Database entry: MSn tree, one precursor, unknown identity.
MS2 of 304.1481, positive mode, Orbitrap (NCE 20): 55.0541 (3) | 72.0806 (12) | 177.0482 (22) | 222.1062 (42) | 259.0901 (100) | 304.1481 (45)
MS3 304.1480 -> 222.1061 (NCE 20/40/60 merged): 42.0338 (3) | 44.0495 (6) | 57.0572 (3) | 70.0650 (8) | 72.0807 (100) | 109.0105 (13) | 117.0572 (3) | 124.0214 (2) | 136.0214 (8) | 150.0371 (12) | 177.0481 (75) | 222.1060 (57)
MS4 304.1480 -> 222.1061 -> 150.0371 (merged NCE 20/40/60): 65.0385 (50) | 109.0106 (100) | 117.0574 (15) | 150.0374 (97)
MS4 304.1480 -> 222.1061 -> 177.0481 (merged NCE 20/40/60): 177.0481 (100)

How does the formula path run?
C16H22N3OS+ -(C5H6O)-> C11H16N3S+ -(C2H7N)-> C9H9N2S+
State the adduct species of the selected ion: [M+H]+. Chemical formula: C16H21N3OS. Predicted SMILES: CN(C)CCN(C(=O)C1CCC1)c1nc2ccccc2s1.
